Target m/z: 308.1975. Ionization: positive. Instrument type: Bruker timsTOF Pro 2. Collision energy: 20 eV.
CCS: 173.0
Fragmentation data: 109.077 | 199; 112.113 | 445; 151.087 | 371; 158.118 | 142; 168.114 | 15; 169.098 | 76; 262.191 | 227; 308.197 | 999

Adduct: [M+H]+
Neutral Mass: 307.1896
Formula: C16H25N3O3
Smiles: Cc1nn(C)cc1CCC(=O)NC1(C(=O)O)CCC(C)CC1
